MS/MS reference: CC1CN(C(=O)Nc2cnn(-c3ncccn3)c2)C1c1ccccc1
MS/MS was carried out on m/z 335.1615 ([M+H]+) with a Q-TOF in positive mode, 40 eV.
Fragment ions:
-----
79.0290|3 "C4H3N2+"
106.0404|3
118.0528|3 "C7H6N2+"
132.0563|6
133.0504|5
161.0465|7
188.0574|100 "C8H6N5O+"
-----
Collision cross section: 183.7
